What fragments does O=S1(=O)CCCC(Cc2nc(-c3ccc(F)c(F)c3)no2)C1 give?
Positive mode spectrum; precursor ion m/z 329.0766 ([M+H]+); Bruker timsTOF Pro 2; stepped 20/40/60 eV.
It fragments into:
(77.039 | 3)
(79.055 | 13)
(81.070 | 30)
(83.086 | 5)
(147.048 | 93)
(155.042 | 7)
(175.043 | 100)
(329.077 | 41)
Ion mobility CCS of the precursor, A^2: 168.8
